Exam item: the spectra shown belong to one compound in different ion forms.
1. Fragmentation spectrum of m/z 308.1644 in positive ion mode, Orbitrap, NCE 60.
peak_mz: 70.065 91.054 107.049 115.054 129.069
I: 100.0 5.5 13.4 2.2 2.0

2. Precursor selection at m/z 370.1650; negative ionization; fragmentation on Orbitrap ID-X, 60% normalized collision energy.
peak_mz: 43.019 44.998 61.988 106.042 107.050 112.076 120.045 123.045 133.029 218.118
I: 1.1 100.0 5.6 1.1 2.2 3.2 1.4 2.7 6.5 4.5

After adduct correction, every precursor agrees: 325.1677 from 308.1644 as [M+H-H2O]+, 325.1668 from 370.1650 as [M+HCOO]-.
Question: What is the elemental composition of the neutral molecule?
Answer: C20H23NO3
Question: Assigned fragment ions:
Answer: from the [M+HCOO]- precursor, 218.118 C13H16NO2-, 133.029 C8H5O2-, 112.076 C6H10NO-
Question: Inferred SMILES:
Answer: O=C(Cc1ccc(O)cc1)N1CCCC1CC(O)c1ccccc1
